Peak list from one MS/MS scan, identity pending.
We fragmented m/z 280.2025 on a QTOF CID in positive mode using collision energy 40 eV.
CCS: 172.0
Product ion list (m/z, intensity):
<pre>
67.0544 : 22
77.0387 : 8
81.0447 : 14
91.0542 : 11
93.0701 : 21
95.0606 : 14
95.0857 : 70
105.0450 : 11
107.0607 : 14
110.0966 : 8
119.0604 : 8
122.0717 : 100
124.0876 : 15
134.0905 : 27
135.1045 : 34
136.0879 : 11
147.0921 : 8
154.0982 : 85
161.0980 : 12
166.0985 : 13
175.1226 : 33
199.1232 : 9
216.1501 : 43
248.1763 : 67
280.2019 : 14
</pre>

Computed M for [M+H]+: 280.2025 - 1.0073 = 279.1952
Entry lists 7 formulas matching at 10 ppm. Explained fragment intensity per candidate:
C15H25N3O2 +2.0 ppm, 86%
C13H30NO3P -4.0 ppm, 35%
C8H22FN9O +7.5 ppm, 49%
C15H25N3O2 explains the most fragment signal, so it is taken as the formula (+2.0 ppm, 5 rings plus double bonds).
Peak-by-peak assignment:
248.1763 C14H22N3O+, loss of methanol (CH4O)
216.1501 C13H18N3+, loss of C2H8O2
175.1226 C11H15N2+, loss of C4H11NO2
154.0982 C7H12N3O+, loss of C8H14O
124.0876 C6H10N3+, loss of C9H16O2
122.0717 C6H8N3+, loss of C9H18O2
95.0857 C7H11+, loss of C8H15N3O2
93.0701 C7H9+, loss of C8H17N3O2
67.0544 C5H7+, loss of C10H19N3O2
Each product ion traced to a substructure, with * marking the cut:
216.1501 *Cc1nc(C)cc(NC2CCCCCC2*)n1
154.0982 *Nc1cc(C)nc(COC)n1
124.0876 *Cc1nc(C)cc(N*)n1
122.0717 *Cc1nc(C)cc(N*)n1
The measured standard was N-(2-methoxycycloheptyl)-2-(methoxymethyl)-6-methylpyrimidin-4-amine (C15H25N3O2), SMILES COCc1nc(C)cc(NC2CCCCCC2OC)n1.
